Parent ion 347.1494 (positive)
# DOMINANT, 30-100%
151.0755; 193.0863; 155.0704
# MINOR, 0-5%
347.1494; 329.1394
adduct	[M+H]+
formula	C19H22O6
rdbe	9
class	Chalcones and dihydrochalcones
np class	Shikimates and Phenylpropanoids > Flavonoids
smiles	COc1cc(O)c(C(=O)CCc2ccc(OC)c(OC)c2)c(OC)c1
name	3-(3,4-dimethoxyphenyl)-1-(2-hydroxy-4,6-dimethoxyphenyl)propan-1-one
reported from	Garcinia nervosa
instrument	Orbitrap ID-X
collision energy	15% (normalized)
